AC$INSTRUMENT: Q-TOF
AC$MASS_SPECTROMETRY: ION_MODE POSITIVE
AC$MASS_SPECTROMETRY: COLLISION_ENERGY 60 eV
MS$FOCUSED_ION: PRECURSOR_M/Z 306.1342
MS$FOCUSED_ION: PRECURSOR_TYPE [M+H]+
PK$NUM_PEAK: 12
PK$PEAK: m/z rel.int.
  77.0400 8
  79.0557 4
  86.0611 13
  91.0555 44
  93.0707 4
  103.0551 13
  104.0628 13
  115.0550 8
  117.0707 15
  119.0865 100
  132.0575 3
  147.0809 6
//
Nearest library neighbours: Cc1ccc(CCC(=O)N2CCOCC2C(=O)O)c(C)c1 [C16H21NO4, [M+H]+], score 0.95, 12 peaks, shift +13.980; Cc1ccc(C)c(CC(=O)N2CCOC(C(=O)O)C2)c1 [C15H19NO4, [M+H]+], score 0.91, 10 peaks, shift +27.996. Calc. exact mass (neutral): 305.1263. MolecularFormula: C16H19NO5. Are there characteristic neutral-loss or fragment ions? 91.0555 = benzyl/tropylium; 77.0400 = phenyl. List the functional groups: carboxylic acid, amide, benzene ring, morpholine. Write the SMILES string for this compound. Cc1cc2c(cc1C)OC(C(=O)N1CCOCC1C(=O)O)C2.
